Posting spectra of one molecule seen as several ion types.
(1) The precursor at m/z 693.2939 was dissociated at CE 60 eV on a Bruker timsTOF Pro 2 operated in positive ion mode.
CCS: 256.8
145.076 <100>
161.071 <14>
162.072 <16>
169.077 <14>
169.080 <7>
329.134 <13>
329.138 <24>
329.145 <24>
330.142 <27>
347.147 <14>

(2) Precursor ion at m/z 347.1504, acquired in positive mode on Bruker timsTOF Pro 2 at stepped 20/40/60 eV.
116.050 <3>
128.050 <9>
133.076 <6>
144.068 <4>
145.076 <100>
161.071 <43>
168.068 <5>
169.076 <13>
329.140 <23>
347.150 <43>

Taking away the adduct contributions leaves 346.1433 from 693.2939 as [2M+H]+; 346.1431 from 347.1504 as [M+H]+.
formula: C20H18N4O2
fragments: from the [2M+H]+ precursor, 329.138 C20H17N4O+, 169.077 C11H9N2+, 161.071 C9H9N2O+, 145.076 C9H9N2+
smiles: C(#N)c1c(C)c(CCC(=O)Nc2cccc3cccnc23)c(C)[nH]c1=O
